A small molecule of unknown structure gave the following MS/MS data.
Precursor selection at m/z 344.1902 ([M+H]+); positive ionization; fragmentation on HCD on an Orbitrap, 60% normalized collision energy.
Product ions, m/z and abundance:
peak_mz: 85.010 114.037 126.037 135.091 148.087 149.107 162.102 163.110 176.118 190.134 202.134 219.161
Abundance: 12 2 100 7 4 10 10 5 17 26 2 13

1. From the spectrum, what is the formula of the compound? C18H25N5S
2. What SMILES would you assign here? Cc1nc(C)c(CN2CCN(c3ncnc4c3CCCC4)CC2)s1
3. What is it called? 4-{4-[(2,4-dimethyl-1,3-thiazol-5-yl)methyl]piperazin-1-yl}-5,6,7,8-tetrahydroquinazoline
